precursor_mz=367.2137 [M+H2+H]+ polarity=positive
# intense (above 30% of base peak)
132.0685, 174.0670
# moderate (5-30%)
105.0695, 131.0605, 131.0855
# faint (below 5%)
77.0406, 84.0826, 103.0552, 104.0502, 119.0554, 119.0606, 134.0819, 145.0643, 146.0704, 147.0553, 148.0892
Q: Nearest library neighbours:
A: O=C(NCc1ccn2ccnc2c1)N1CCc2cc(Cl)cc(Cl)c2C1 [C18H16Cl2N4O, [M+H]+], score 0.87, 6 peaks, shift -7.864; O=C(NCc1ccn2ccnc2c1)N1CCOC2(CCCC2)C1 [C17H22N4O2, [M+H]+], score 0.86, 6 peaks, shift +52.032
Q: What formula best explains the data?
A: C21H24N4O2
Q: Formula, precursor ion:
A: C21H27N4O2+
Q: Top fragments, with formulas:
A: 174.0670 C9H8N3O+, 132.0685 C8H8N2+, 131.0855 C10H11+, 131.0605 C8H7N2+, 105.0695 C8H9+
Q: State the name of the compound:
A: N-({imidazo[1,2-a]pyridin-7-yl}methyl)-2-(2-phenylethyl)morpholine-4-carboxamide
Q: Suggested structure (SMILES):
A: O=C(NCc1ccn2ccnc2c1)N1CCOC(CCc2ccccc2)C1
Q: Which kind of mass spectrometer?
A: Bruker timsTOF Pro 2
Q: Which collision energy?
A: 60 eV
Q: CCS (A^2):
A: 185.4
